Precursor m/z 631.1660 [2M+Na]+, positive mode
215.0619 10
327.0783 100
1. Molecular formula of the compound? C15H16N2O3S
2. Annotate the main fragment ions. 215.0619 C10H12N2NaS+
3. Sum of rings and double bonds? 9
4. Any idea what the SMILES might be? OC(=O)C1CC1C(=O)NCCCc1nc2ccccc2s1
5. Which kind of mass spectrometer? Bruker timsTOF Pro 2
6. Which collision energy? 40 eV
7. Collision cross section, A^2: 224.8
